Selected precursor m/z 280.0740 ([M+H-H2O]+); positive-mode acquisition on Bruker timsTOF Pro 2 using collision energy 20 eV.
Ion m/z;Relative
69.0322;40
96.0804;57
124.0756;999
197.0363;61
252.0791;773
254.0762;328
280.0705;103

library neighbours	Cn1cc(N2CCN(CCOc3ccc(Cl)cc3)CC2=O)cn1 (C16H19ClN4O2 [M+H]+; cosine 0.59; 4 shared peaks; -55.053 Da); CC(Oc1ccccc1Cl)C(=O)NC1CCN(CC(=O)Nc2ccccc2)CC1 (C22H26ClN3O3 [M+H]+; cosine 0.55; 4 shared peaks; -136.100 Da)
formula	C14H16ClNO4
groups	carboxylic acid; amide; benzene ring; aryl chloride
smiles	c1ccc(Cl)c(OCCCC(=O)NC2(C(=O)O)CC2)c1
